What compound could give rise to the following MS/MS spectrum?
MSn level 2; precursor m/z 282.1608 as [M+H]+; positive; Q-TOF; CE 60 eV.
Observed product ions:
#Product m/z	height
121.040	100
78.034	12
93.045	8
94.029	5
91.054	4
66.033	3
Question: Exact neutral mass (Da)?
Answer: 281.1528
Question: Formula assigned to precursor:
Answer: C17H20N3O+
Question: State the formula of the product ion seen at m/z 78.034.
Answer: C5H4N+
Question: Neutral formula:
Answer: C17H19N3O
Question: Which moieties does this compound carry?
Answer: urea; benzene ring; pyridine; piperidine
Question: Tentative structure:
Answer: O=C(Nc1cccnc1)N1CCC(c2ccccc2)CC1
